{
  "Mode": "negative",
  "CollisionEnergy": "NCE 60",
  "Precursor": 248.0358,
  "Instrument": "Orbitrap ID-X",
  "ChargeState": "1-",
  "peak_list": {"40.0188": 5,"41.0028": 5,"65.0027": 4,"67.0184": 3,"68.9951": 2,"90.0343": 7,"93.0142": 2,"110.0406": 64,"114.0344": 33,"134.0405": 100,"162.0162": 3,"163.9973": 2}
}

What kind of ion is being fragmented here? [M-H]-. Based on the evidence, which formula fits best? C12H8FNO4. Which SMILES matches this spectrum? O=C(O)c1coc(C(=O)Nc2cccc(F)c2)c1.
